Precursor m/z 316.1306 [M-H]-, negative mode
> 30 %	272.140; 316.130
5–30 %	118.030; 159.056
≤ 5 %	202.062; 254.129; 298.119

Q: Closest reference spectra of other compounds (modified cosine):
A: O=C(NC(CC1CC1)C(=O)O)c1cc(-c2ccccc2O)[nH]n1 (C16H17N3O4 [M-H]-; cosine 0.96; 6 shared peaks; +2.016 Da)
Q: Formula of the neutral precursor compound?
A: C16H19N3O4
Q: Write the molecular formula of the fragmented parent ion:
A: C16H18N3O4-
Q: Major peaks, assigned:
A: 272.140 C15H18N3O2-; 202.062 C10H8N3O2-; 159.056 C9H7N2O-
Q: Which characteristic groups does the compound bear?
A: carboxylic acid; amide; phenol; benzene ring; pyrazole
Q: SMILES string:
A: CCC(C)C(NC(=O)c1cc(-c2ccccc2O)[nH]n1)C(=O)O
Q: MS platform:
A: Bruker timsTOF Pro 2
Q: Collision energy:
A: 20 eV
Q: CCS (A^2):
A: 176.4
